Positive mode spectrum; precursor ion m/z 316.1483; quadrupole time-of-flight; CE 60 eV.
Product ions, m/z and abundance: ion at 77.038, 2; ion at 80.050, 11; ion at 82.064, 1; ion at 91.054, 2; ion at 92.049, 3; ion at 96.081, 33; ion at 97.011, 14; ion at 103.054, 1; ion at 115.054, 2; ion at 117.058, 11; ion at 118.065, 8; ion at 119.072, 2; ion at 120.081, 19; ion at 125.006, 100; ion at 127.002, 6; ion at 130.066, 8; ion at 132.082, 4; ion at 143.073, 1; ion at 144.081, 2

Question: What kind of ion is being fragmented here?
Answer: [M+H]+
Question: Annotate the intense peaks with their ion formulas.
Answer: 125.006 C6H5OS+; 120.081 C8H10N+; 117.058 C8H7N+; 97.011 C5H5S+; 96.081 C6H10N+
Question: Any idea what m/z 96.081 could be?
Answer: C6H10N+
Question: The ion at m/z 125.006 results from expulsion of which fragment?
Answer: C11H17N3
Question: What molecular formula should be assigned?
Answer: C17H21N3OS
Question: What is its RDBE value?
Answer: 9
Question: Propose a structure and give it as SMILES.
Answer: Cc1ccc(C(=O)NCC2CCN(C)C2c2cccnc2)s1
